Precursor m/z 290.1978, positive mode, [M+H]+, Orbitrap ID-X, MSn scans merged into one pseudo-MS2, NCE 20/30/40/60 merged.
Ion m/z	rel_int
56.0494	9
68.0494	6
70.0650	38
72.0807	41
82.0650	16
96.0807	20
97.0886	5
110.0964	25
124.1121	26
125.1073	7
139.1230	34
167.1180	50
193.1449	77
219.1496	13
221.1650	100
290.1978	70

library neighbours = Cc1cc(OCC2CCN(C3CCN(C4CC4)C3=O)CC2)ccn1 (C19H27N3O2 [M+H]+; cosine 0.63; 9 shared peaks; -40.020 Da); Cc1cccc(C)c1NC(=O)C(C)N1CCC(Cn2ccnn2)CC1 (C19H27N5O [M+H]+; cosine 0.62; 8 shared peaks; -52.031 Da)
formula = C15H23N5O
diagnostic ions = 70.0650 = pyrrolinium (proline/pyrrolidine immonium)
groups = lactam; tertiary amine; piperidine
smiles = O=C1C(N2CCCC(Cn3ccnn3)C2)CCN1C1CC1
